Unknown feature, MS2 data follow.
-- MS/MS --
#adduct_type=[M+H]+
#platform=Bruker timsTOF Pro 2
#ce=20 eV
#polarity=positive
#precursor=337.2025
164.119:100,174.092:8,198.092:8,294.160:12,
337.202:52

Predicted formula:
C20H24N4O
Write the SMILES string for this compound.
Cc1c(C(C)NCc2cnc(N3CCCC3)nc2)oc2ccccc12
